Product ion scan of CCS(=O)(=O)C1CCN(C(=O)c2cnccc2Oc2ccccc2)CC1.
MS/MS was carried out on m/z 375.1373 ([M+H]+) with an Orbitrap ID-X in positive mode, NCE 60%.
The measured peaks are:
S [>30%] | 170.0601,171.0679,184.0757,198.0549
M [5-30%] | 82.0650,84.0807,185.0836,189.1022,200.0706,227.0817,241.0971,281.1286
